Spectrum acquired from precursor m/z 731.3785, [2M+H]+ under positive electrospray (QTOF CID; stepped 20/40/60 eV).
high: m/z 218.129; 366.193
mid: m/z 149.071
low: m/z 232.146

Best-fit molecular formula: C20H23N5O2. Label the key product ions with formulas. 366.193 C20H24N5O2+; 218.129 C12H16N3O+; 149.071 C8H9N2O+. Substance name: 1-[1-(4,5,6,7-tetrahydro-2H-indazole-3-carbonyl)piperidin-4-yl]-2,3-dihydro-1H-1,3-benzodiazol-2-one. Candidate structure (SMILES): C1(n2c(=O)[nH]c3ccccc32)CCN(C(=O)c2[nH]nc3c2CCCC3)CC1.
